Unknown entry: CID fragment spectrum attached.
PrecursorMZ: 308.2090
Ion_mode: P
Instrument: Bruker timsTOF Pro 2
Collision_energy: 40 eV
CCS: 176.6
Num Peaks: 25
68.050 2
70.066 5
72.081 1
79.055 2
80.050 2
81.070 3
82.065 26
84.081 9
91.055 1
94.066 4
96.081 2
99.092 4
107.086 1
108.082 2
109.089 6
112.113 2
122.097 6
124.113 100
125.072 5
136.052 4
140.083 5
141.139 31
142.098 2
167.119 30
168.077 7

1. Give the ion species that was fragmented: [M+H]+
2. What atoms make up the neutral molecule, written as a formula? C15H25N5O2
3. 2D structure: COCCn1cc(NC(=O)NC2CN(C3CC3)CC2C)cn1
